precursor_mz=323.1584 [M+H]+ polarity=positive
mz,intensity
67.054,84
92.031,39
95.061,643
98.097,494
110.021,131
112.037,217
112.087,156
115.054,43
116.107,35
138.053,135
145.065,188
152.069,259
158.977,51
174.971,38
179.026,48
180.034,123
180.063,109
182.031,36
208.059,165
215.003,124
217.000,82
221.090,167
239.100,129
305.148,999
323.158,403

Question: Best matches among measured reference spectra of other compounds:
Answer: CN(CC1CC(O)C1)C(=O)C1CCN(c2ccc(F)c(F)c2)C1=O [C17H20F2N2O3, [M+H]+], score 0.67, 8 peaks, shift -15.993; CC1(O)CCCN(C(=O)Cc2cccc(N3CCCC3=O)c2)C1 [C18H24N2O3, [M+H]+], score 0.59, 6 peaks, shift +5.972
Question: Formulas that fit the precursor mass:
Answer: C14H21F3N2O3 (+2.2 ppm), C19H27ClS (-3.3 ppm), C12H18F4N6 (-5.5 ppm), C22H20F2 (-6.8 ppm), C12H20F6N2O (+9.7 ppm); 40 CHNOPSFCl formulas within 10 ppm
Question: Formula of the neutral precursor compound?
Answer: C14H21F3N2O3
Question: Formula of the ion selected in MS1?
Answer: C14H22F3N2O3+
Question: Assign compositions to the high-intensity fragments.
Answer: 305.148 C14H20F3N2O2+, 152.069 C6H9F3N+, 98.097 C6H12N+
Question: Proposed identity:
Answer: N-methyl-2-oxo-N-{[(1s,3s)-3-hydroxycyclobutyl]methyl}-1-(2,2,2-trifluoroethyl)piperidine-3-carboxamide
Question: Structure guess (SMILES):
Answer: CN(CC1CC(O)C1)C(=O)C1CCCN(CC(F)(F)F)C1=O
Question: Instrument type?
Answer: Bruker timsTOF Pro 2
Question: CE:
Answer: stepped 20/40/60 eV
Question: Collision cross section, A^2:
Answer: 166.2
